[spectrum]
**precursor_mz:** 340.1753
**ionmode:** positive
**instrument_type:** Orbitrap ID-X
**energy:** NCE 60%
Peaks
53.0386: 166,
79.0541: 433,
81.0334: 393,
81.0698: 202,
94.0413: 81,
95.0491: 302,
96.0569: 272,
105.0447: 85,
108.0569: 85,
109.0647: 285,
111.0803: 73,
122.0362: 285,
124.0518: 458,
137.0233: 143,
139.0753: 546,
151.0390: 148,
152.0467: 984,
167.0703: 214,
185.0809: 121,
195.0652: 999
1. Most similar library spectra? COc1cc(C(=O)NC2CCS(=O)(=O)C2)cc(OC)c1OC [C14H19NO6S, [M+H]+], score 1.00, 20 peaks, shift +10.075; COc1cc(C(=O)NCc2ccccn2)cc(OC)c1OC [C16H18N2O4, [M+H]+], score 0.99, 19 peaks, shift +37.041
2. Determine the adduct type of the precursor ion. [M+H]+
3. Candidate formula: C17H25NO6
4. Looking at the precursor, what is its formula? C17H26NO6+
5. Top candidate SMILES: COC(=O)C(CC(C)C)NC(=O)c1cc(OC)c(OC)c(OC)c1
